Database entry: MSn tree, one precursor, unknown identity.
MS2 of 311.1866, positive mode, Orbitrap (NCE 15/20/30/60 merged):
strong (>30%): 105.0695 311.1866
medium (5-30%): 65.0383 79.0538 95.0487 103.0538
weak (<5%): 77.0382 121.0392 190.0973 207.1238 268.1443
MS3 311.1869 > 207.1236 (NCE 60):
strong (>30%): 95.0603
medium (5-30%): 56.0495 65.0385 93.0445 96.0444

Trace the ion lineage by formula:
C18H23N4O+ -(C8H8)-> C10H15N4O+
adduct	[M+H]+
formula	C18H22N4O
smiles	Cc1nnccc1C(=O)N1CCN(CCc2ccccc2)CC1
